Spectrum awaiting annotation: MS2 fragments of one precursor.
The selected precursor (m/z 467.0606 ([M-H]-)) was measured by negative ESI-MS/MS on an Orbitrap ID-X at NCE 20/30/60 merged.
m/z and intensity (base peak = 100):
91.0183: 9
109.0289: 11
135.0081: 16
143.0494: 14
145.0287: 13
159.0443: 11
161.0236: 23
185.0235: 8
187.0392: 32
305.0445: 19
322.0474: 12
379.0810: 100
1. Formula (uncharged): C23H16O11
2. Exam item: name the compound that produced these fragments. cromolyn
3. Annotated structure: c1(=O)cc(C(=O)O)oc2cccc(OCC(O)COc3cccc4oc(C(=O)O)cc(=O)c34)c12
